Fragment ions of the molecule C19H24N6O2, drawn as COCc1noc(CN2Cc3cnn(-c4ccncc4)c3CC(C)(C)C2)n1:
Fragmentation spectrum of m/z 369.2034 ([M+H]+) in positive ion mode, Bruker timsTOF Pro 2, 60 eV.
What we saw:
131.0611 [100]; 172.0875 [53] <C10H10N3+>; 212.1185 [37] <C13H14N3+>
198.1025 [34] <C12H12N3+>; 145.0767 [29] <C9H9N2+>; 173.0953 [27]
158.0716 [26] <C9H8N3+>; 79.0422 [24] <C5H5N+>
